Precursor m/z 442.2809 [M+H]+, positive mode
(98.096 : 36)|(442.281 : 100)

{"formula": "C24H35N5O3", "fragments": "98.096 C6H12N+", "smiles": "CC(C)CN(C(=O)C1CN(Cc2nc3ccccc3c(=O)[nH]2)CCO1)C1CCN(C)CC1", "instrument": "Orbitrap ID-X", "collision_energy": "NCE 20%"}
